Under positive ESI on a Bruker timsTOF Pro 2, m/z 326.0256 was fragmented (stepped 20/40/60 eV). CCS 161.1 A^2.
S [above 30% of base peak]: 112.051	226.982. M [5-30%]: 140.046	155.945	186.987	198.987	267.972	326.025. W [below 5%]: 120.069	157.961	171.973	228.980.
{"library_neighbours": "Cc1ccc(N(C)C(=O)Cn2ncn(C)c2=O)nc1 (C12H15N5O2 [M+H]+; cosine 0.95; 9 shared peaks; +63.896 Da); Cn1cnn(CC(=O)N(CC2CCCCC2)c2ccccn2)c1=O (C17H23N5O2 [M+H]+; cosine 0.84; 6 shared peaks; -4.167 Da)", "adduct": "[M+H]+", "formula": "C11H12BrN5O2", "smiles": "n1cn(C)c(=O)n1CC(=O)N(C)c1cc(Br)ccn1", "name": "N-(4-bromopyridin-2-yl)-N-methyl-2-(4-methyl-5-oxo-4,5-dihydro-1H-1,2,4-triazol-1-yl)acetamide"}
